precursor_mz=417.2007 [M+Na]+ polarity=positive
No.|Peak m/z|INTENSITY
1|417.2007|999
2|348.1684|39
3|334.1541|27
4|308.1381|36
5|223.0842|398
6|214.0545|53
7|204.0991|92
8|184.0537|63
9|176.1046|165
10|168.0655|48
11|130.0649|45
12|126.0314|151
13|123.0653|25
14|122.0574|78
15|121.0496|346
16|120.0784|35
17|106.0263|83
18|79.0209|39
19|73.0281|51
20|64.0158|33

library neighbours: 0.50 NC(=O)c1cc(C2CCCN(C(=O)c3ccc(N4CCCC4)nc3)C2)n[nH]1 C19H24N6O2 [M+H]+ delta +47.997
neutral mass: 394.2117
formula: C21H26N6O2
fragments: 223.0842 C12H12N2NaO+, 204.0991 C10H15NNaO2+, 176.1046 C9H15NNaO+, 168.0655 C9H9N2Na+, 126.0314 C7H5NNa+, 122.0574 C5H9NNaO+, 121.0496 C5H8NNaO+, 106.0263 C4H5NNaO+
rdbe: 12
smiles: O=C(CCC(=O)N1CCC(c2ccccc2)=N1)N1CCCC(Cn2ccnn2)C1
instrument: Orbitrap ID-X
collision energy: merged NCE 20/45/60
